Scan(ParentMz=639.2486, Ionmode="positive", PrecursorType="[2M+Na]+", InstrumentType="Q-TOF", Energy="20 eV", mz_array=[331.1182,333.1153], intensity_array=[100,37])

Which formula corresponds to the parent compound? C16H21ClN2O2
Formula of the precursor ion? C32H42Cl2N4NaO4+
Double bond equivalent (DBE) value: 7
